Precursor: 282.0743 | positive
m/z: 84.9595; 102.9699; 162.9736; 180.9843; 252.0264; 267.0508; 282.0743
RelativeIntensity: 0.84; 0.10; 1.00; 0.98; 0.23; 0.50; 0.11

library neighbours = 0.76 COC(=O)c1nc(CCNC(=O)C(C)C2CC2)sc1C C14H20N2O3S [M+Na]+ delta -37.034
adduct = [M+Na]+
formula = C14H13NO4
precursor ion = C14H13NNaO4+
fragments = 267.0508 C13H10NNaO4+, 252.0264 C12H7NNaO4+
class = Furanoquinolines
groups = methoxy; benzene ring; pyridine; furan
smiles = COc1ccc2c(OC)c3ccoc3nc2c1OC
name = Skimmianine
instrument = Orbitrap ID-X
collision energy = NCE 30
